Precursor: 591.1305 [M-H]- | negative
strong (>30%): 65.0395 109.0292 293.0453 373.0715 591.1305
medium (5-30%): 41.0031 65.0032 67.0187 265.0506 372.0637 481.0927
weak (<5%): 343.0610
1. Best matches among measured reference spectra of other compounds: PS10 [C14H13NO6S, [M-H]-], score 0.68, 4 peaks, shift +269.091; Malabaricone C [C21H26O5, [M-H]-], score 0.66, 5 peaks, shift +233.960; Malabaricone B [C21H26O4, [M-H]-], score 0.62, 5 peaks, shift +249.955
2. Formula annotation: C34H24O10
3. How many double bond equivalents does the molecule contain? 23
4. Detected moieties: ketone; phenol; benzene ring; furan; epoxide
5. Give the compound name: Mulberrofuran q
6. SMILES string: CC12CC(c3ccc(O)cc3O1)C13OC1(c1ccc(O)cc1O)Oc1cc(-c4cc5ccc(O)cc5o4)cc(O)c1C3C2=O
7. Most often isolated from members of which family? Moraceae
8. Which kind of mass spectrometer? Orbitrap ID-X, MSn scans merged into one pseudo-MS2
9. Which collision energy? merged NCE 20/40/45/60
